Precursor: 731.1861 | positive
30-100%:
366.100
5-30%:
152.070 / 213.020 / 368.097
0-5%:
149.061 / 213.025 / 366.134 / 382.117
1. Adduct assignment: [2M+H]+
2. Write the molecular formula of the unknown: C15H18F3NO4S
3. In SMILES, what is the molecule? O=C(O)CCc1ccc(S(=O)(=O)N2CCCC(C(F)(F)F)C2)cc1
4. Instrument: Bruker timsTOF Pro 2
5. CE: 40 eV
6. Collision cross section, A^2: 241.3
